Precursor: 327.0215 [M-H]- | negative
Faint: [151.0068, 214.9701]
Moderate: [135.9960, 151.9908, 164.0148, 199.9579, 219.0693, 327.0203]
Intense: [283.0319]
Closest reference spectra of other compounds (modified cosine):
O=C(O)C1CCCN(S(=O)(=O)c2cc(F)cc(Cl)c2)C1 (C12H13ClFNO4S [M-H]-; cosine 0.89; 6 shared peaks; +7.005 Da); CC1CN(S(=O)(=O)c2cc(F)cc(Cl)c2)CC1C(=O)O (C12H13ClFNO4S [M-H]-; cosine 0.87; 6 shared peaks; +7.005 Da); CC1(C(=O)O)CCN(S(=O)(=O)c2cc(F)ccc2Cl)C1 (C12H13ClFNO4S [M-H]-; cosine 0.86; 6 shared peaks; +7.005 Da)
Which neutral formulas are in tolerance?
C20H9O3P (-0.5 ppm), C10H7F2N6O3P (+0.7 ppm), C13H13ClN2O4S (+1.0 ppm); 112 CHNOPSFCl formulas within 10 ppm
Which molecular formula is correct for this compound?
C13H13ClN2O4S
Which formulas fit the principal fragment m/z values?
283.0319 C12H12ClN2O2S-; 199.9579 C7H3ClNO2S-; 135.9960 C7H3ClN-
SMILES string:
c1cc(C#N)c(Cl)cc1S(=O)(=O)N1CC(C)C(C(=O)O)C1
Instrument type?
Bruker timsTOF Pro 2
Energy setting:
20/40/60 eV combined
CCS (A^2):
168.5
